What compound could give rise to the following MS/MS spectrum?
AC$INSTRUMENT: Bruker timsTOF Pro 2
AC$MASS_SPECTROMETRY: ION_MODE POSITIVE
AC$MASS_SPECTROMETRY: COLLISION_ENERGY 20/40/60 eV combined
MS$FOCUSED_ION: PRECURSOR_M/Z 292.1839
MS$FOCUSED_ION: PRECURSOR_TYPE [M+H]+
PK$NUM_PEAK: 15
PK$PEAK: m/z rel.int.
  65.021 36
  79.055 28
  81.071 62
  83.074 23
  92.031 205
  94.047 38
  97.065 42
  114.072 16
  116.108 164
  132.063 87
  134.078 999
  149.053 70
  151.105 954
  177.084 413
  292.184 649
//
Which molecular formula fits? C13H23F2N3O2
Which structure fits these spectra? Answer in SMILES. FC(F)CN1CCC(NC(=O)NCC2CCCOC2)C1
